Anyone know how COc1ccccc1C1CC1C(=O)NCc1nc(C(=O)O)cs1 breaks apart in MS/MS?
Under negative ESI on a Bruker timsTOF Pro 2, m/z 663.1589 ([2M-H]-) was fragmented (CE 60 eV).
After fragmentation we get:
**> 30 %** 113.0171 [C4H5N2S-]
**5–30 %** 246.0595 / 112.0099 [C4H4N2S-] / 165.0128 [C7H5N2OS-] / 253.0988 / 127.0334 [C5H7N2S-]
**≤ 5 %** 178.0197 / 153.0111 / 125.0169 [C5H5N2S-] / 71.9903 / 111.0012 [C4H3N2S-]
CCS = 243.2
